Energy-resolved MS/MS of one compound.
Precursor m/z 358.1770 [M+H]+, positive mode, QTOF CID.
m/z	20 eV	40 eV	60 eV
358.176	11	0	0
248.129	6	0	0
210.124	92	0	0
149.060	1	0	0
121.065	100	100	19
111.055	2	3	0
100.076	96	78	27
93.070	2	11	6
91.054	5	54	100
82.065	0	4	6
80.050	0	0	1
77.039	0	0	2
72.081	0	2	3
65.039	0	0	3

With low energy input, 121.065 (C8H9O+) is the prominent product ion; with high energy input, 91.054 (C7H7+) is.
{"fragments": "210.124 C10H16N3O2+; 121.065 C8H9O+; 100.076 C5H10NO+; 93.070 C7H9+; 91.054 C7H7+", "formula": "C19H23N3O4", "smiles": "COc1ccccc1CC(=O)N1CCOC(C)C1c1nc(C2CC2)no1"}
